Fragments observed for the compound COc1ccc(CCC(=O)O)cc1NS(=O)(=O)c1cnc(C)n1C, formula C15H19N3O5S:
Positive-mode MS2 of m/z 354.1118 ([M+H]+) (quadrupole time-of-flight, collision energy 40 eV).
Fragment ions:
134.060 ... 100 <C8H8NO+>
180.066 ... 83 <C9H10NO3+>
195.089 ... 64
97.077 ... 54 <C5H9N2+>
161.038 ... 51
106.066 ... 45 <C7H8N+>
96.069 ... 35 <C5H8N2+>
136.076 ... 30 <C8H10NO+>
216.113 ... 27
120.081 ... 26 <C8H10N+>
148.076 ... 24 <C9H10NO+>
140.071 ... 18
144.036 ... 12
162.055 ... 12 <C9H8NO2+>
177.079 ... 11 <C10H11NO2+>
145.043 ... 10
CCS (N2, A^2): 172.6
